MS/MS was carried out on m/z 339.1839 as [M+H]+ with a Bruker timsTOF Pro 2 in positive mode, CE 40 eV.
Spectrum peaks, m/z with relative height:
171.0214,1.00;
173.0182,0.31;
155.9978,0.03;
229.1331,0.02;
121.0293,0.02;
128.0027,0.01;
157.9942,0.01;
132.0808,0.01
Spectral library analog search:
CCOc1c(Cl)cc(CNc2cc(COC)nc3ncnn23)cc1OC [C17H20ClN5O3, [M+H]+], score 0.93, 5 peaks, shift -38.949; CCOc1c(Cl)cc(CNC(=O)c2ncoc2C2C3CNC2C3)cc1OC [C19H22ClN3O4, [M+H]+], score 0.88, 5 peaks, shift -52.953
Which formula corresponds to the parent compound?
C18H27ClN2O2
Proposed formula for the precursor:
C18H28ClN2O2+
Assigned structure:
O(CCC)c1c(Cl)cc(CN2CC3CCC(N)C3C2)cc1OC
